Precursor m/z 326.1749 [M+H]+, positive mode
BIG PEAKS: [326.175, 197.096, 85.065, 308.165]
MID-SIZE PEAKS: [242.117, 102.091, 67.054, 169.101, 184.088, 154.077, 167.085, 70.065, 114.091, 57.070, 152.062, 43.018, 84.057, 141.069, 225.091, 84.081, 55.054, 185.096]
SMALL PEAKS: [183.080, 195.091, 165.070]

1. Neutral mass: 325.1678
2. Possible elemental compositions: C20H23NO3 (-0.5 ppm), C14H24N5O2P (+2.7 ppm), C15H32ClNS2 (+3.5 ppm); 16 CHNOPSFCl formulas within 5 ppm
3. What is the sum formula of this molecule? C20H23NO3
4. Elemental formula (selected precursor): C20H24NO3+
5. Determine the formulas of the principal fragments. 308.165 C20H22NO2+; 197.096 C14H13O+; 85.065 C5H9O+
6. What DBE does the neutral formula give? 10
7. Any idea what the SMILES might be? Cc1ccc(-c2ccc(OCC(=O)NCC3CCCO3)cc2)cc1
8. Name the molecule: 2-[4-(4-methylphenyl)phenoxy]-N-(oxolan-2-ylmethyl)acetamide
9. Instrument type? Orbitrap ID-X
10. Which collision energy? NCE 20/30/60 merged
